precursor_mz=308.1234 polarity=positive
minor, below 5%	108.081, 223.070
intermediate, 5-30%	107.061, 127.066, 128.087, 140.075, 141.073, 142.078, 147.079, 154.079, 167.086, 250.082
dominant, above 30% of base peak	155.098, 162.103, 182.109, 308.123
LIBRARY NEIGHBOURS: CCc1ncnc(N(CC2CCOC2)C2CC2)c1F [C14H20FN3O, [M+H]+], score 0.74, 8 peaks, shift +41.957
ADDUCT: [M+H]+
FORMULA: C15H18FN3OS
GROUPS: morpholine; thiophene; pyrimidine; aryl fluoride
SMILES: CCc1ncnc(N2CC(C)OC(c3ccsc3)C2)c1F
INSTRUMENT: Bruker timsTOF Pro 2
COLLISION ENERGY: 40 eV
CCS: 174.6
